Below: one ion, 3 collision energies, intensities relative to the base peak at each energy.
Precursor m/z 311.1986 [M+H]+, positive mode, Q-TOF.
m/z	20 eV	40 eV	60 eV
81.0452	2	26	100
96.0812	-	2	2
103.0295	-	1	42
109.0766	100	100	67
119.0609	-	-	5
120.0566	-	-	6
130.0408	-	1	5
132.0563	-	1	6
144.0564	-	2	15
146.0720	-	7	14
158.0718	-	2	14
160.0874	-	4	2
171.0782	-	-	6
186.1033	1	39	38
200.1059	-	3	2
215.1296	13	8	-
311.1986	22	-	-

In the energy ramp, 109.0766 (C6H9N2+) starts as the base peak and 81.0452 (C4H5N2+) ends as it.
{"fragments": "215.1296 C12H15N4+, 186.1033 C11H12N3+, 158.0718 C9H8N3+, 146.0720 C8H8N3+, 144.0564 C8H6N3+, 109.0766 C6H9N2+, 103.0295 C6H3N2+, 81.0452 C4H5N2+", "formula": "C17H22N6", "smiles": "CCn1ccnc1CN1CCN(c2ccc(C#N)cn2)CC1C"}
